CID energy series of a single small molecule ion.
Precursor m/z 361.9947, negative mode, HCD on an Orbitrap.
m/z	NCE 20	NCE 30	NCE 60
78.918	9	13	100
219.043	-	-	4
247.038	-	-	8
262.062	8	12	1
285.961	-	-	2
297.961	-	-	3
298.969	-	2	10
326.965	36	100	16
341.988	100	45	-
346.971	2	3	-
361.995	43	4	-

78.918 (Br-) becomes the base peak at high energy, while 341.988 (C15H9BrN3O2-) holds that role at low energy.
{"adduct": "[M-H]-", "fragments": "341.988 C15H9BrN3O2-; 326.965 C14H6BrN3O2-; 262.062 C15H8N3O2-; 78.918 Br-", "formula": "C15H11BrFN3O2", "smiles": "c1nc(Nc2ccc(Br)cc2F)c2cc(OC)c(O)cc2n1"}
